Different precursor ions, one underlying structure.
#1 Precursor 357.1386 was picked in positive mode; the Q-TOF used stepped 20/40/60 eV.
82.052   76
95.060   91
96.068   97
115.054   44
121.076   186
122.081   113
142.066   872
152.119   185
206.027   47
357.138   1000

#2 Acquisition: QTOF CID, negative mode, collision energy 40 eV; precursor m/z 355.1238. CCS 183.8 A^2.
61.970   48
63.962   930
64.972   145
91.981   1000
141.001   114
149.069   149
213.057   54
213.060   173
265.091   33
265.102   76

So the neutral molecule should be 356.1313 from 357.1386 as [M+H]+, 356.1311 from 355.1238 as [M-H]-.
Elemental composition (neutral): C18H20N4O2S
Propose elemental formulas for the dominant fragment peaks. from the [M+H]+ precursor, 152.119 C8H14N3+; 142.066 C10H8N+; 121.076 C7H9N2+; 96.068 C5H8N2+; 95.060 C5H7N2+
Translate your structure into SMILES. O=S(=O)(Cc1cccc2cccnc12)NCC1CCc2nccn2C1
